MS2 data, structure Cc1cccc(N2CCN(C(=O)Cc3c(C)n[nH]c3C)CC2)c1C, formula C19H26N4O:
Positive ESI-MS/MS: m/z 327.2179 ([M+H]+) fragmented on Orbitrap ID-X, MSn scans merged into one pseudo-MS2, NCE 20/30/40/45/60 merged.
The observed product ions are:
42.0339 (0.35) "C2H4N+"
53.0260 (0.06) "C3H3N+"
68.0494 (0.27) "C4H6N+"
89.0385 (0.06) "C7H5+"
109.0760 (1.00) "C6H9N2+"
117.0573 (0.12) "C8H7N+"
132.0808 (0.18) "C9H10N+"
133.0886 (0.20) "C9H11N+"
148.1121 (0.49) "C10H14N+"
189.1387 (0.13) "C12H17N2+"
191.1544 (0.71) "C12H19N2+"
327.2186 (0.38) "C19H27N4O+"
